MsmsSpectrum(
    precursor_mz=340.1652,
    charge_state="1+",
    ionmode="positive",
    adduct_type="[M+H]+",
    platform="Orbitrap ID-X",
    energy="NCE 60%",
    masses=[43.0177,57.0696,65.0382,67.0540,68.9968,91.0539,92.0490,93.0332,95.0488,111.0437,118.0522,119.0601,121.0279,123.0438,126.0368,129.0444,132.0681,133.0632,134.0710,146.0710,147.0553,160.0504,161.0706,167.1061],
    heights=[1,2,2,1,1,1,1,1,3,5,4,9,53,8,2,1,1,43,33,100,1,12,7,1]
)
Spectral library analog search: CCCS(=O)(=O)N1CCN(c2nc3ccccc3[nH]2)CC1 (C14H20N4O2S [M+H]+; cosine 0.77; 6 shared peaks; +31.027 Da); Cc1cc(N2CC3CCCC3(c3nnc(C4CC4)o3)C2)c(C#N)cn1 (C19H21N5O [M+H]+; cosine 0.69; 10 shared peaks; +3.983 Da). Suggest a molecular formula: C19H21N3O3. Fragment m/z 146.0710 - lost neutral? C11H14O3. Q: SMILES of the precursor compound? CCCCOc1cccc(OCC(=O)Nc2nc3ccccc3[nH]2)c1.
